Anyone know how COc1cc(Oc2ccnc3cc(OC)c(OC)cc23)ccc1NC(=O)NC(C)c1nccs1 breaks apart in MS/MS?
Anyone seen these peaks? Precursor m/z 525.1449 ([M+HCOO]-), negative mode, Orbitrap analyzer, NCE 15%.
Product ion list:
Major [over 30%]: m/z 325.118, 479.138 [C24H23N4O5S-]
Moderate [5 to 30%]: m/z 153.013 [C6H5N2OS-]
